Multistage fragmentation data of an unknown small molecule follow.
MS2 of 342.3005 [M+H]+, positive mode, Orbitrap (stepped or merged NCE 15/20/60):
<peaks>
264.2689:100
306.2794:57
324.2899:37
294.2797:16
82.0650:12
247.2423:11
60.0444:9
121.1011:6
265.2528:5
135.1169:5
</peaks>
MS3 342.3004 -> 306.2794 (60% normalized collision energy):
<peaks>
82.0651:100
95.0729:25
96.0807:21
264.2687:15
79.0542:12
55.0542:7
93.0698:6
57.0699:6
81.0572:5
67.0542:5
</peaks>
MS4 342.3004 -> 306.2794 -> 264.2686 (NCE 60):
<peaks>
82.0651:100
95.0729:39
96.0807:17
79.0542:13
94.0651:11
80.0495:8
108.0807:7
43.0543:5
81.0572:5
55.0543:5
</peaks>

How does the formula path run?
C20H40NO3+ -(H4O2)-> C20H36NO+ -(C2H2O)-> C18H34N+
1. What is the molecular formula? C20H39NO3
2. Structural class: Sphingolipids / Ceramides
3. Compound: N-acetylsphingosine
4. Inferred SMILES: CCCCCCCCCCCCCC=CC(O)C(CO)NC(C)=O
